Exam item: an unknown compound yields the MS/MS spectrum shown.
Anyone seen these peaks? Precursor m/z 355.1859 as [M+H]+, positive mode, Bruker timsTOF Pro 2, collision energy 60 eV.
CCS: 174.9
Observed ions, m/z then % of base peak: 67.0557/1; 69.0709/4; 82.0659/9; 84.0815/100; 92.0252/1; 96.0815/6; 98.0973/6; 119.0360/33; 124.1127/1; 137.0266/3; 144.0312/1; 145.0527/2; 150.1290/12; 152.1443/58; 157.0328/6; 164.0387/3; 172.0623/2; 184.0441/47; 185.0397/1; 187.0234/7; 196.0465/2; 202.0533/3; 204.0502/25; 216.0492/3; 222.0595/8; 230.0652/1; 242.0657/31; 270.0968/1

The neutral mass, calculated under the [M+H]+ assumption, is 355.1859 - 1.0073 = 354.1786 Da.
Within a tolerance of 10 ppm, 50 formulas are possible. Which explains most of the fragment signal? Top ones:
C11H27FN8S2 +0.6 ppm, 86%
C16H21F3N6 +1.8 ppm, 99%
C18H27FN2O2S +2.5 ppm, 96%
C13H28ClFN6S +4.9 ppm, 87%
C15H25F3N2O4 +5.6 ppm, 97%
Fragment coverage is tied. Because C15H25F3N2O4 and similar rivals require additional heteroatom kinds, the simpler C16H21F3N6 is chosen (+1.8 ppm; RDBE 8).
How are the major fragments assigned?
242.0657 C9H7F3N5+, loss of C7H15N
204.0502 C6H5F3N5+, loss of C10H17N
184.0441 C6H4F2N5+, loss of C10H18FN
152.1443 C10H18N+, loss of C6H4F3N5
150.1290 C10H16N+, loss of C6H6F3N5
119.0360 C5H3N4+, loss of C11H19F3N2
84.0815 C5H10N+, loss of C11H12F3N5; tetrahydropyridinium (piperidine type)
Here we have N-(1-cyclopentylpiperidin-4-yl)-2-(trifluoromethyl)-9H-purin-6-amine, C16H21F3N6, whose SMILES is FC(F)(F)c1nc(NC2CCN(C3CCCC3)CC2)c2nc[nH]c2n1.
